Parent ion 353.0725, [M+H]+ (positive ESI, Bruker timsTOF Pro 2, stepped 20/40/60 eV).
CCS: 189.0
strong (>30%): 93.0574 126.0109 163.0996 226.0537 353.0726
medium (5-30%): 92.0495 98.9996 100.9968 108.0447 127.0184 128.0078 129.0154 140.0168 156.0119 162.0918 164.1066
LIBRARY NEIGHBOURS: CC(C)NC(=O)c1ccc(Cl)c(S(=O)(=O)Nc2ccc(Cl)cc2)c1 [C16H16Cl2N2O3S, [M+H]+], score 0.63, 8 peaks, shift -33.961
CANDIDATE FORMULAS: C16H17ClN2O3S (+1.1 ppm), C12H15F6O3P (-3.1 ppm), C15H6F2N8O (+5.6 ppm), C12H12F4N4O2S (+10.0 ppm); 139 CHNOPSFCl formulas within 10 ppm
FORMULA: C16H17ClN2O3S
FRAGMENTS: 226.0537 C10H12NO3S+; 164.1066 C10H14NO+; 162.0918 C10H12NO+; 156.0119 C6H6NO2S+; 127.0184 C9H3O+; 126.0109 C6H5ClN+; 93.0574 C6H7N+; 92.0495 C6H6N+
SMILES: CCCC(=O)Nc1ccc(S(=O)(=O)Nc2ccc(Cl)cc2)cc1
